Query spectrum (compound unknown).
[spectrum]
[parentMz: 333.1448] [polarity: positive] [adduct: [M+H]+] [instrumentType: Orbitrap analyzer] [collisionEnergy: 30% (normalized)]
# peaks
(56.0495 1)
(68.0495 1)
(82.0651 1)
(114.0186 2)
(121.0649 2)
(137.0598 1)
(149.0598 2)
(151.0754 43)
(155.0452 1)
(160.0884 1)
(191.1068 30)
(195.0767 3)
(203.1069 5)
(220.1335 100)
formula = C17H20N2O5
smiles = COc1ccc(OC)c(C2CCCN2Cc2nc(C(=O)O)co2)c1
